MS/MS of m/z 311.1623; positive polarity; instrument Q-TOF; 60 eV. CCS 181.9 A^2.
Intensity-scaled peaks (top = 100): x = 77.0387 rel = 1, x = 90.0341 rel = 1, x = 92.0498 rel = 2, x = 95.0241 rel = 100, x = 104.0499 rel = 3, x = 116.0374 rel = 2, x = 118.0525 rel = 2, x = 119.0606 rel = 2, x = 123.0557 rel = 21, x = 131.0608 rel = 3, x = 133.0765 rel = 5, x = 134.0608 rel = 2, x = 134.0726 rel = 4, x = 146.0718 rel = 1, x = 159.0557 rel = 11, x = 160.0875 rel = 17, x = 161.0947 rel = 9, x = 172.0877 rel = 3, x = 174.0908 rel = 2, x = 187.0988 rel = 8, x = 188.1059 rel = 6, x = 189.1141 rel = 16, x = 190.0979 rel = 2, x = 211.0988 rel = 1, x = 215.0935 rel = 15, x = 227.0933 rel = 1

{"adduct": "[M+H]+", "neutral_mass": "310.1542", "precursor_ion": "C16H19N6O+", "formula": "C16H18N6O", "smiles": "CCn1cc(C(=O)Nc2cccc(-c3nnc(C)n3C)c2)cn1"}
